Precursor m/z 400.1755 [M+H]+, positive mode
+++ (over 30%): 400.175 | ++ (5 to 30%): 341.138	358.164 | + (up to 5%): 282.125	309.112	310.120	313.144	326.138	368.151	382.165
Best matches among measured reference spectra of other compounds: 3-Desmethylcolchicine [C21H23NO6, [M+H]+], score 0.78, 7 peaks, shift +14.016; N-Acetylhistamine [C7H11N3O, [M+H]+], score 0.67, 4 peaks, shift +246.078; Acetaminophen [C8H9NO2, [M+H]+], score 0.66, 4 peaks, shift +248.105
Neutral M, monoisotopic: 399.1682
Formula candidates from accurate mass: C22H25NO6 (+0.1 ppm), C20H25ClF3N3 (-1.7 ppm), C15H31ClFN5S2 (-2.8 ppm), C17H34ClNO3S2 (+3.4 ppm); 45 CHNOPSFCl formulas within 5 ppm
Write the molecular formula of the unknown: C22H25NO6
What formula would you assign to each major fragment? 358.164 C20H24NO5+, 341.138 C20H21O5+
RDBE: 11
Into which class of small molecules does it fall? Hydrocarbon derivatives / Tropones
Annotation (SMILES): COc1cc2c(c(OC)c1OC)-c1ccc(OC)c(=O)cc1C(NC(C)=O)CC2
Name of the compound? colchicine
Q: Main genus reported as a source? Colchicum
Instrument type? Orbitrap ID-X
Collision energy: 20% (normalized)
